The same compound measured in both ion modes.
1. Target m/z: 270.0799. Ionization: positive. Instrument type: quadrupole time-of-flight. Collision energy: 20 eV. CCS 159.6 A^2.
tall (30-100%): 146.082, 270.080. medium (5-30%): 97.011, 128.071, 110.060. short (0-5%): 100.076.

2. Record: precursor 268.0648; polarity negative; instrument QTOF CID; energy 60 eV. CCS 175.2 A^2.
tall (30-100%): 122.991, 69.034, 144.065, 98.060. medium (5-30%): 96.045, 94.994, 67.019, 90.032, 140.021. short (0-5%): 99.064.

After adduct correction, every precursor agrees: 269.0726 from 270.0799 as [M+H]+; 269.0721 from 268.0648 as [M-H]-.
FORMULA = C12H15NO4S
FRAGMENTS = from the [M+H]+ precursor, 146.082 C6H12NO3+; 128.071 C6H10NO2+; 110.060 C6H8NO+; 97.011 C5H5S+
SMILES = O=C(Cc1ccsc1)N1CCC(O)(C(=O)O)CC1
